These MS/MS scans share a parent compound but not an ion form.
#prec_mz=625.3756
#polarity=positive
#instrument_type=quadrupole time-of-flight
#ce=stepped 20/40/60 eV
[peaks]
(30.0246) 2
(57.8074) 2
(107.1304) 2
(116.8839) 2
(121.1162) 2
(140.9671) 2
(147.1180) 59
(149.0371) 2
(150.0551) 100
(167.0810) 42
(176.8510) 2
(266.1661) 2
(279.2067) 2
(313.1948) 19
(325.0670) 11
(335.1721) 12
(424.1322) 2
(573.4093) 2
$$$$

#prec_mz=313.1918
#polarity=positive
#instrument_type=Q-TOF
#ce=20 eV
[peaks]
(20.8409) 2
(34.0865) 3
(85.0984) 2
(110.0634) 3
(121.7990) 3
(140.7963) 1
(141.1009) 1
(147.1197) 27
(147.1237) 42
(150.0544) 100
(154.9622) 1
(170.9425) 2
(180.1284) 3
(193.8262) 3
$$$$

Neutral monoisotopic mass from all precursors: 312.1842 from 625.3756 as [2M+H]+; 312.1845 from 313.1918 as [M+H]+.
FORMULA: C19H24N2O2
FRAGMENTS: from the [2M+H]+ precursor, 167.0810 C8H11N2O2+, 150.0551 C8H8NO2+, 147.1180 C11H15+
SMILES: CCc1ccc(C(C)(C)NC(=O)Cn2ccc(C)cc2=O)cc1
